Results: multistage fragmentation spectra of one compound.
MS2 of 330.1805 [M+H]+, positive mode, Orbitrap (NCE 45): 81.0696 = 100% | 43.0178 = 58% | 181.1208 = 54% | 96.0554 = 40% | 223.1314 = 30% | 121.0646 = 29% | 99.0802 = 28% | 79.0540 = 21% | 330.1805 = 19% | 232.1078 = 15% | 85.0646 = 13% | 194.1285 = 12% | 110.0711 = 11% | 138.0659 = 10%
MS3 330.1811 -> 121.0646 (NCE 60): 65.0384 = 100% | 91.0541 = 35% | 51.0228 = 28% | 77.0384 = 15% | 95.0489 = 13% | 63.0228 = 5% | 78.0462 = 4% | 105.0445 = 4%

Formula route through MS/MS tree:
C18H24N3O3+ -(C10H15N3O2)-> C8H9O+
{"formula": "C18H23N3O3", "smiles": "Cc1ccccc1OCC(=O)Nc1cnn(CC2CCCCO2)c1"}
